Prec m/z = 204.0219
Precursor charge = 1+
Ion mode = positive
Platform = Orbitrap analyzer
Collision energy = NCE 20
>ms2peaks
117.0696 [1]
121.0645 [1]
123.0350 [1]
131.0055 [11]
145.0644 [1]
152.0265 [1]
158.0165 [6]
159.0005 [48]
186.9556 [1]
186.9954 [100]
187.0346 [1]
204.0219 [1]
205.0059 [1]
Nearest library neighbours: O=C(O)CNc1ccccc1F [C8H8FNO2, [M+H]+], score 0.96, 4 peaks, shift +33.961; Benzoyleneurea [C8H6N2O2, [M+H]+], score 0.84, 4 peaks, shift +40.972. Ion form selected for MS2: [M+H]+. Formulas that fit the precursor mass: C8H7ClFNO2 (-1.5 ppm), C6H3F2N3O3 (+1.9 ppm), C9H5N3OS (-3.5 ppm); 6 CHNOPSFCl formulas within 5 ppm. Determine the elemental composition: C8H7ClFNO2. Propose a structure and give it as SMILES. NC(C(=O)O)c1ccc(Cl)c(F)c1.
